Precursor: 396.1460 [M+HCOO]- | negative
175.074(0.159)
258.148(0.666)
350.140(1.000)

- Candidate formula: C14H21N7O2S
- Proposed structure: Cn1c(-c2ccn[nH]2)nnc1N1CCC(N2CCCS2(=O)=O)CC1
- MS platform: Orbitrap ID-X, MSn scans merged into one pseudo-MS2
- Collision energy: merged NCE 15/20/40/60
